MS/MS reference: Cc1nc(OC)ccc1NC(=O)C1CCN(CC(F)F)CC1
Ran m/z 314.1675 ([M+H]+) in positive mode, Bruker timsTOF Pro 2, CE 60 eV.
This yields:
strong (>30%): 120.0625 137.0716 138.0720 148.0942 92.0314 107.0732 110.0610 108.0815 158.0788 146.0792 94.0475 124.0639 93.0575 118.0654 106.0660
medium (5-30%): 94.0655 82.0656 108.0684 91.0550 109.0766
CCS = 175.0
